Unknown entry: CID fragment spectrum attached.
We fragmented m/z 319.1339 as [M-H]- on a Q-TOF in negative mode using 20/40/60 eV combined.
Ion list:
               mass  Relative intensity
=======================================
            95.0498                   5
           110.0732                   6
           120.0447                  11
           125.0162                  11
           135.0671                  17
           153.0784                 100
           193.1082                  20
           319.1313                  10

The [M-H]- assignment implies a neutral mass of 319.1339 + 1.0073 = 320.1412 Da.
Formula: C16H21ClN4O, +2.5 ppm, RDBE 8 (one of 43 candidates at 10 ppm).
Fragments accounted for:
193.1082 C9H13N4O-, loss of C7H7Cl
153.0784 C6H9N4O-, loss of C10H11Cl
135.0671 C6H7N4-, loss of C10H13ClO
125.0162 C7H6Cl-, loss of C9H14N4O
110.0732 C5H8N3-, loss of C11H12ClNO
Structural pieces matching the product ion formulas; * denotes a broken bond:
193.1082 *C(CC)NC(=O)c1c(C)nn(C)c1N
153.0784 *NC(=O)c1c(C)nn(C)c1N
125.0162 *Cc1ccc(Cl)cc1
110.0732 *c1c(C)nn(C)c1N
The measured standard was 5-amino-N-[1-(4-chlorophenyl)butan-2-yl]-1,3-dimethyl-1H-pyrazole-4-carboxamide (C16H21ClN4O), SMILES CCC(Cc1ccc(Cl)cc1)NC(=O)c1c(C)nn(C)c1N.
